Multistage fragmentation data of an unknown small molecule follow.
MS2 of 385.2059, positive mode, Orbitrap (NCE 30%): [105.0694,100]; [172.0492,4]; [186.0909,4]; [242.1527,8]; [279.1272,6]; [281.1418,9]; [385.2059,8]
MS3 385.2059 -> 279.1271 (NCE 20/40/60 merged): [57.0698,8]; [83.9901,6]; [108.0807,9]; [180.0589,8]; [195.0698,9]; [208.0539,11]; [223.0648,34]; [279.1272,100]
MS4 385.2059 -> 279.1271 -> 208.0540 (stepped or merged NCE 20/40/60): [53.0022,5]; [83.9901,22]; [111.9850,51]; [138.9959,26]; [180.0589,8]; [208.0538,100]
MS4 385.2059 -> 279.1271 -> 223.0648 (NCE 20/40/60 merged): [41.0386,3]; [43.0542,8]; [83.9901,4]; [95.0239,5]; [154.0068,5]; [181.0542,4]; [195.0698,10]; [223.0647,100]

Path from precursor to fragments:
C21H29N4OS+ -(C8H10)-> C13H19N4OS+ -(C4H9N)-> C9H10N3OS+
C21H29N4OS+ -(C8H10)-> C13H19N4OS+ -(C4H8)-> C9H11N4OS+
{"adduct": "[M+H]+", "formula": "C21H28N4OS", "smiles": "C(c1cc(=O)n2nc(C(C)C)sc2n1)N(Cc1ccc(C)cc1)CC(C)C"}
